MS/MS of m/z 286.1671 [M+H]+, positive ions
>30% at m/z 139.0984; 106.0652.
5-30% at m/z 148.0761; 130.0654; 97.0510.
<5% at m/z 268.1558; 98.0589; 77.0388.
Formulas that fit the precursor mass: C7H21ClFN9 (+2.0 ppm), C15H19N5O (+3.0 ppm), C14H24ClN3O (-3.4 ppm); 14 CHNOPSFCl formulas within 10 ppm. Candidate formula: C15H19N5O. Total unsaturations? 9. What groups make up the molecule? amide; benzene ring. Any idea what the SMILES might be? CC(=O)Nc1ccccc1CNc1nnc2n1CCCC2. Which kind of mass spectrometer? Bruker timsTOF Pro 2. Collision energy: 40 eV. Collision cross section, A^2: 166.6.
